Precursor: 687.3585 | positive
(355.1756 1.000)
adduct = [2M+Na]+
formula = C17H24N4O3
instrument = Bruker timsTOF Pro 2
collision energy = stepped 20/40/60 eV
ccs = 255.3
